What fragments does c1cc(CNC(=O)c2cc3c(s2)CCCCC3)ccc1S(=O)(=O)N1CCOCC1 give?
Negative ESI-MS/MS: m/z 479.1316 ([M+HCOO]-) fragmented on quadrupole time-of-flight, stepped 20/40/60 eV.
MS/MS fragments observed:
30-100%: 433.127 [C21H25N2O4S2-], 281.061. 5-30%: 435.125, 226.055 [C10H12NO3S-], 151.059 [C9H11S-]. 0-5%: 165.997 [C7H4NO2S-].
